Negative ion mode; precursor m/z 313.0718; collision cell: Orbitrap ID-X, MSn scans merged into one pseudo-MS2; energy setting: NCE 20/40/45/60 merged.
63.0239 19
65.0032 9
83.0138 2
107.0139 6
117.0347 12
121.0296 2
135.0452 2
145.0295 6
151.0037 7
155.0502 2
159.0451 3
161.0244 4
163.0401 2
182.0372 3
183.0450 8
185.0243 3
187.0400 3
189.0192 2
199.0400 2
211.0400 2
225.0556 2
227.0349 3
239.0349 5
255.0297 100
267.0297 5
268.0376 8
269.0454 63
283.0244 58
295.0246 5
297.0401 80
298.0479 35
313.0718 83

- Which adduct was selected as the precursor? [M-H]-
- Monoisotopic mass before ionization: 314.0790
- Candidate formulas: C17H14O6 (+0.1 ppm), C15H14ClF3N2 (-2.2 ppm), C10H11F5N4O2 (-3.6 ppm); 35 CHNOPSFCl formulas within 5 ppm
- Suggest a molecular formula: C17H14O6
- Elemental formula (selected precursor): C17H13O6-
- Which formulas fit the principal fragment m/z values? 298.0479 C16H10O6-, 297.0401 C16H9O6-, 283.0244 C15H7O6-, 269.0454 C15H9O5-, 255.0297 C14H7O5-
- Detected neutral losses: CH3 (a methyl radical) to 298.0479
- What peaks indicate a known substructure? 151.0037 = flavonoid A-ring RDA ion (1,3A-)
- State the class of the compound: Phenylpropanoids and polyketides > Flavonoids
- Proposed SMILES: COc1cc(O)c2c(=O)cc(-c3ccc(O)c(OC)c3)oc2c1
- Name: Velutin
- Taxa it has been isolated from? Lethedon tannensis, Artemisia gmelinii and 12 more
